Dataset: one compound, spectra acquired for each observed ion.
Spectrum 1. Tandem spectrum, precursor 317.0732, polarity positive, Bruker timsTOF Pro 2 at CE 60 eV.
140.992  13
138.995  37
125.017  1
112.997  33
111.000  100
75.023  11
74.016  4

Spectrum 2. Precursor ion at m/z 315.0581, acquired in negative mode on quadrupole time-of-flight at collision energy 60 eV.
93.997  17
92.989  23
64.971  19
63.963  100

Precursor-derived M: 316.0659 from 317.0732 as [M+H]+, 316.0654 from 315.0581 as [M-H]-.
Formula	C13H17ClN2O3S
Fragments	from the [M-H]- precursor, 93.997 CH4NO2S-; 92.989 CH3NO2S-; 64.971 HO2S-; 63.963 O2S-
Smiles	CNS(=O)(=O)CC1CCCN1C(=O)c1cccc(Cl)c1
